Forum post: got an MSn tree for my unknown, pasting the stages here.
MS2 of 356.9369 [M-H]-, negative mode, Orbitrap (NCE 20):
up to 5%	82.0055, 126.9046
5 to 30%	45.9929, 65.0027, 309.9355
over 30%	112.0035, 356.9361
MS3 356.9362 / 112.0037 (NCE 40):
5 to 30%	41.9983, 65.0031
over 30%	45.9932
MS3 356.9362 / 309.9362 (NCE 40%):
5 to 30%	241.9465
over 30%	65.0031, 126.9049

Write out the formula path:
C11H6IN2O4-, minus C7H4INO gives C4H2NO3-
C11H6IN2O4-, minus HNO2 gives C11H5INO2-
What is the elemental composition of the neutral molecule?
C11H7IN2O4
What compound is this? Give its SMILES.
O=C(Nc1ccc(I)cc1)c1ccc([N+](=O)[O-])o1
